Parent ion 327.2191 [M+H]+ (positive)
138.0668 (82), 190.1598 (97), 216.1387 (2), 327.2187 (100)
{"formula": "C19H26N4O", "smiles": "Cc1cnn(C)c1NC(=O)N1CCC(C)(C)C(c2ccccc2)C1", "instrument": "Bruker timsTOF Pro 2", "collision_energy": "20 eV", "ccs": "183.1"}
